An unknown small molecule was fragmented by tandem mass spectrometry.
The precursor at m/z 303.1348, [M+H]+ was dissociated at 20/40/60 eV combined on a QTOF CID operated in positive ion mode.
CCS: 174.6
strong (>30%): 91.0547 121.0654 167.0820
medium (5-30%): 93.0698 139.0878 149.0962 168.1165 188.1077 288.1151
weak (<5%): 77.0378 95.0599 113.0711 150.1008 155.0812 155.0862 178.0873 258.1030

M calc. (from [M+H]+): 303.1348 - 1.0073 = 302.1275 Da
How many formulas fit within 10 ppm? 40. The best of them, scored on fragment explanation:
C9H18N8O2S +0.6 ppm, 99%
C13H19FN2O5 -0.9 ppm, 97%
C16H18N2O4 +2.9 ppm, 100%
C11H16F2N6O2 -9.1 ppm, 100%
Rather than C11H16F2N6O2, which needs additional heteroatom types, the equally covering C16H18N2O4 is selected (+2.9 ppm, RDBE 9).
Peak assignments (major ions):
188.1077 C12H14NO+, loss of C4H5NO3
167.0820 C8H11N2O2+, loss of C8H8O2
155.0812 C7H11N2O2+, loss of C9H8O2
139.0878 C7H11N2O+, loss of C9H8O3
121.0654 C8H9O+, loss of C8H10N2O3
93.0698 C7H9+, loss of C9H10N2O4
91.0547 C7H7+, loss of C9H12N2O4
77.0378 C6H5+, loss of C10H14N2O4; phenyl
Fragment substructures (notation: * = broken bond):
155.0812 *N(C1CC1)C1CC(=O)NC1=O
121.0654 *COc1cccc(C)c1
93.0698 *c1cccc(C)c1
91.0547 *c1cccc(C)c1
These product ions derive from Cc1cccc(OCC(=O)N(C2CC2)C2CC(=O)NC2=O)c1, molecular formula C16H18N2O4.
